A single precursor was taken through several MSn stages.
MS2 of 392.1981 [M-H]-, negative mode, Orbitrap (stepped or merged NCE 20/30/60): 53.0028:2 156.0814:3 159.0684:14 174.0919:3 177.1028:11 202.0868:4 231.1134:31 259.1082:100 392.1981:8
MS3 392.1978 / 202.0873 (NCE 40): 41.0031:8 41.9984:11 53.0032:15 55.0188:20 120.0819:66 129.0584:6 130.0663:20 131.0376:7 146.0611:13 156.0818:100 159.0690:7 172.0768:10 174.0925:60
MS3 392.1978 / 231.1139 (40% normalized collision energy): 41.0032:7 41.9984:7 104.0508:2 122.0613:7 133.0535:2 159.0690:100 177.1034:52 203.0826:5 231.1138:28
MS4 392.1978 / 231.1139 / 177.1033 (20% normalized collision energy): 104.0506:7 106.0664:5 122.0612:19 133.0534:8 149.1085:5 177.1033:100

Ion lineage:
C23H26N3O3-, minus C11H14N2O gives C12H12NO2-
C23H26N3O3-, minus C10H11NO gives C13H15N2O2-, minus C3H2O gives C10H13N2O-
Question: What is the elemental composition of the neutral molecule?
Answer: C23H27N3O3
Question: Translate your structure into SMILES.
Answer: CCc1ccccc1N1CC(C(=O)Nc2ccc(CC(=O)N(C)C)cc2)CC1=O
